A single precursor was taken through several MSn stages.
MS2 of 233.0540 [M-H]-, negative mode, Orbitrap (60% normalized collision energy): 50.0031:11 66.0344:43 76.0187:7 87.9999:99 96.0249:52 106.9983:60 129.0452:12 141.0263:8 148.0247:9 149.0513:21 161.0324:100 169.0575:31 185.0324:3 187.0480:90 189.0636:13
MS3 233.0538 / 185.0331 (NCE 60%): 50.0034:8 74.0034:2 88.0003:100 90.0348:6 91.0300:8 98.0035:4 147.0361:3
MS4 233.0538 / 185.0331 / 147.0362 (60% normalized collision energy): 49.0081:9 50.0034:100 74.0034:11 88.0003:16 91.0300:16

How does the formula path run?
C9H8F3N2O2-, minus CH4O2 gives C8H4F3N2-, minus F2 gives C8H4FN2-
Question: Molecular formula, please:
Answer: C9H9F3N2O2
Question: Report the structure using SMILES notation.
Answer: O=C(O)c1c(C(F)(F)F)nc2n1CCCC2
